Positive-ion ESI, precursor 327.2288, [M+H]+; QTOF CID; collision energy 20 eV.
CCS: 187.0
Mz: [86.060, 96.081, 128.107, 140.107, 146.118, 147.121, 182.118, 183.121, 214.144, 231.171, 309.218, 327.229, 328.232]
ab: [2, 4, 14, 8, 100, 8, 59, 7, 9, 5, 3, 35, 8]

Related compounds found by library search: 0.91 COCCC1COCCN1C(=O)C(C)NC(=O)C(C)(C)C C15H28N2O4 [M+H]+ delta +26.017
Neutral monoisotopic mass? 326.2206
Which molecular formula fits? C17H30N2O4
Main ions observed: 214.144 C11H20NO3+; 182.118 C10H16NO2+; 146.118 C7H16NO2+; 140.107 C8H14NO+; 128.107 C7H14NO+
Single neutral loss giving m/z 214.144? C6H11NO
Top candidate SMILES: COCC1(O)CCN(C(=O)CC(C)NC(=O)C2CCCC2)CC1
What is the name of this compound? N-{4-[4-hydroxy-4-(methoxymethyl)piperidin-1-yl]-4-oxobutan-2-yl}cyclopentanecarboxamide
